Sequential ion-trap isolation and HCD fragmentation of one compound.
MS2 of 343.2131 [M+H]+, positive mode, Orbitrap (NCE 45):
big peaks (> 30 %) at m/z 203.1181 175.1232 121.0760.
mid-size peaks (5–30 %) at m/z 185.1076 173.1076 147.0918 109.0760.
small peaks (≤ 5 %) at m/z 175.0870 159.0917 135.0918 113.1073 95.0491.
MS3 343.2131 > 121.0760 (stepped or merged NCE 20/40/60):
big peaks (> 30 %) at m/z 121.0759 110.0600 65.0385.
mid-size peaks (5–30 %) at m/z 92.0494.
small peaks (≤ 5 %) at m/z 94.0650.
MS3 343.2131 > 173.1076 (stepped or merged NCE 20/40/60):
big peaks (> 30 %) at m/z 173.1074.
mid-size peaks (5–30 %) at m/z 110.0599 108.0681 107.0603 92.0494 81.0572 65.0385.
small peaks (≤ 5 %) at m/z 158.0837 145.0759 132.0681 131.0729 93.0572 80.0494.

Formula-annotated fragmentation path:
C19H27N4O2+ -(C12H18N2O2)-> C7H9N2+
C19H27N4O2+ -(C8H14N2O2)-> C11H13N2+
Give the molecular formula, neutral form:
C19H26N4O2
Assigned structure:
Cc1ccc(N2CCC(C(=O)N3CCN(C4CC4)C(=O)C3)CC2)nc1
Common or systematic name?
1-cyclopropyl-4-[1-(5-methylpyridin-2-yl)piperidine-4-carbonyl]piperazin-2-one
